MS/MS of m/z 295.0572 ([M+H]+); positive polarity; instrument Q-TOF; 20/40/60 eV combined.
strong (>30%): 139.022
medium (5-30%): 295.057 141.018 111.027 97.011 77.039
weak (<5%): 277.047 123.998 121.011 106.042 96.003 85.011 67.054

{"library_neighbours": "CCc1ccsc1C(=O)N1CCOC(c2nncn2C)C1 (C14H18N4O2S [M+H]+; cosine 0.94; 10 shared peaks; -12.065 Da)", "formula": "C13H14N2O2S2", "fragments": "139.022 C7H7OS+, 121.011 C7H5S+, 111.027 C6H7S+, 97.011 C5H5S+", "smiles": "CCc1ccsc1C(=O)Nc1nc2c(s1)COCC2"}
